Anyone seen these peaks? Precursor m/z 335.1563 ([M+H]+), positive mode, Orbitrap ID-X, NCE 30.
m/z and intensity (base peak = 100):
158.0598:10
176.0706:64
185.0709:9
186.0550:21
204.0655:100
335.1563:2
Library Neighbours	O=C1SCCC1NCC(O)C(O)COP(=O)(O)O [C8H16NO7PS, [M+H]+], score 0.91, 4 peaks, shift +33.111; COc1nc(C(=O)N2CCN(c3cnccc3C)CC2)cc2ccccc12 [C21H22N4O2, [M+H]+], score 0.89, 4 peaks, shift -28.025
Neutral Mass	334.1493
Formula	C18H20F2N2O2
Smiles	Cc1c(C(=O)NC2CCC(C(F)F)CC2)[nH]c(=O)c2ccccc12
